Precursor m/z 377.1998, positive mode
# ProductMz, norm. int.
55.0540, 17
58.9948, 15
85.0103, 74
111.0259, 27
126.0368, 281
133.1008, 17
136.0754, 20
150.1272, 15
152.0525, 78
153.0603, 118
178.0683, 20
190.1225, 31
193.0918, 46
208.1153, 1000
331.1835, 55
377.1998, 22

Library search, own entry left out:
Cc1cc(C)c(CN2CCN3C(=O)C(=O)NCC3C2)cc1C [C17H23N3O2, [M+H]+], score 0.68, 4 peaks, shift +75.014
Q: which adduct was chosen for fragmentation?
[M+H]+
Formula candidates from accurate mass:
C21H29ClN2O2 (+2.0 ppm), C12H25FN10OS (+2.0 ppm), C19H28N4O2S (-2.1 ppm); 33 CHNOPSFCl formulas within 5 ppm
Identify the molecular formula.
C19H28N4O2S
Assign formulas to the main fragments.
208.1153 C12H18NS+; 153.0603 C8H11NS+; 126.0368 C6H8NS+
Please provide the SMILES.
CC1(C)Cc2nc(Cn3cc(C4(O)CCOCC4)nn3)sc2C(C)(C)C1
MS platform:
Orbitrap ID-X
Collision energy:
NCE 20/30/60 merged
